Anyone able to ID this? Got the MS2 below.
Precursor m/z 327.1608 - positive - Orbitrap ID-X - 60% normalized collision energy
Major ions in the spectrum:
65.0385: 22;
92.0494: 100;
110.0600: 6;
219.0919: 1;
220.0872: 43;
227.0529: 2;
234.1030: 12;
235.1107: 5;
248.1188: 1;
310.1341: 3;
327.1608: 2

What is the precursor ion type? [M+H]+. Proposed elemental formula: C21H18N4. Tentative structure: Cc1ccc2nc(NCc3cccnc3)nc(-c3ccccc3)c2c1.
